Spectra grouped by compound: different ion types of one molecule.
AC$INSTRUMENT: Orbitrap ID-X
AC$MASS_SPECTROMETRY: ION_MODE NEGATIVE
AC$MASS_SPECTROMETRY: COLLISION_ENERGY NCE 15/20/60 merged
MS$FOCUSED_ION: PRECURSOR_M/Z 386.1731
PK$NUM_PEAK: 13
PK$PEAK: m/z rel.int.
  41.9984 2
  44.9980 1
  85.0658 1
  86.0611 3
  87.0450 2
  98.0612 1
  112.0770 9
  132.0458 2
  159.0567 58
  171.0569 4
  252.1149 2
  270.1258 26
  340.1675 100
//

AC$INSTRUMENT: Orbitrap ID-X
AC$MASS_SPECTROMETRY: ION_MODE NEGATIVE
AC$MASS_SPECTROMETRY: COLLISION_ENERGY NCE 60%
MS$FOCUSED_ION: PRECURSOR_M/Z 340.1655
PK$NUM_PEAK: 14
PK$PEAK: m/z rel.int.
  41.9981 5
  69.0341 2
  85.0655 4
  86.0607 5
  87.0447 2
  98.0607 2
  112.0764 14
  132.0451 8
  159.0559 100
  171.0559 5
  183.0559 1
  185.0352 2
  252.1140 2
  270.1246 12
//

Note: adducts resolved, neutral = 341.1749 from 386.1731 as [M+HCOO]-; 341.1728 from 340.1655 as [M-H]-.
Anyone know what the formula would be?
C19H23N3O3
Formula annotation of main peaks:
from the [M+HCOO]- precursor, 340.1675 C19H22N3O3-; 270.1258 C15H16N3O2-; 171.0569 C10H7N2O-; 159.0567 C9H7N2O-; 112.0770 C6H10NO-
SMILES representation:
CCCC(=O)N1CCCC(C(=O)Nc2cccc3c(=O)[nH]ccc23)C1
